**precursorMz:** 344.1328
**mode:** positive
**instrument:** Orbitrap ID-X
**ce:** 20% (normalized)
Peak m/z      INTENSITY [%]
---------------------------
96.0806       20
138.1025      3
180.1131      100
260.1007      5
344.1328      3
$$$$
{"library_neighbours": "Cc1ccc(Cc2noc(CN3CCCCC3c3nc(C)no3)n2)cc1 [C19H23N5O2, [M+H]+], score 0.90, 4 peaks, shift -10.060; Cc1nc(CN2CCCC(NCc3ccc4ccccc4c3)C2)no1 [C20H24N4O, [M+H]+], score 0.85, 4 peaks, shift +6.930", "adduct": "[M+H]+", "candidate_formulas": "C14H16F3N5O2 (-0.3 ppm), C16H22FNO4S (+0.5 ppm), C10H22ClN5O6 (-1.0 ppm); 31 CHNOPSFCl formulas within 5 ppm", "formula": "C14H16F3N5O2", "smiles": "Cc1nc(CN2CCC(Oc3nccc(C(F)(F)F)n3)CC2)no1"}
